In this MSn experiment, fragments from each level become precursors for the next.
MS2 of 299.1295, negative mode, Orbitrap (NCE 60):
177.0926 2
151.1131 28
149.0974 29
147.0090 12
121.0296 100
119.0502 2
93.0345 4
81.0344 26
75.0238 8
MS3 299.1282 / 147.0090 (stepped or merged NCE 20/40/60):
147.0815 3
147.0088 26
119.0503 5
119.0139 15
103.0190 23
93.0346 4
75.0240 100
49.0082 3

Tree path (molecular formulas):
C18H19O4-, minus C10H16O gives C8H3O3-
State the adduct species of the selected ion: [M-H]-. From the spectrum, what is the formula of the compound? C18H20O4. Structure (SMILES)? O=C(O)c1ccccc1C(=O)OC1CC2CC1C1CCCC21.
